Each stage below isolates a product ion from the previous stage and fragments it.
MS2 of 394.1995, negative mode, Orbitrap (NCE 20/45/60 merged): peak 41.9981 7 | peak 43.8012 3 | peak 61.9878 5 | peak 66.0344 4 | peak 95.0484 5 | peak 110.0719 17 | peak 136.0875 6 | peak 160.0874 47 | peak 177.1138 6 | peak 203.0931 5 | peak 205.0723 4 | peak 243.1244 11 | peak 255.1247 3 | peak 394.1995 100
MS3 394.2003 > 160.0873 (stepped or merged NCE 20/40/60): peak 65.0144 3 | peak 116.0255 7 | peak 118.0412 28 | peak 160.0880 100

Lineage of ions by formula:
C20H24N7O2- -(C11H14N4O2)-> C9H10N3-
1. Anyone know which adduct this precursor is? [M-H]-
2. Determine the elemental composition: C20H25N7O2
3. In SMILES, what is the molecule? Cc1cc(N2CCCC(NC(=O)c3cnc4c(cnn4C(C)C)c3)C2=O)n(C)n1
